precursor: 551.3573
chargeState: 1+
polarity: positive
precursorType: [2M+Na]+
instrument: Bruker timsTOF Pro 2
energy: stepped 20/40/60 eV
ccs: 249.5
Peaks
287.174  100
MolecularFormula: C15H24N2O2
Looking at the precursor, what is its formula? C30H48N4NaO4+
Equivalents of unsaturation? 5
